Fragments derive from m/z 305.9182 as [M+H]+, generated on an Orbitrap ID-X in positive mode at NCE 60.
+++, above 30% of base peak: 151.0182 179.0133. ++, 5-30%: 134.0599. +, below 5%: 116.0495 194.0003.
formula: C9H5ClINO
neutral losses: I (an iodine radical) to 179.0133
smiles: c1c(I)c(O)c2ncccc2c1Cl
name: clioquinol
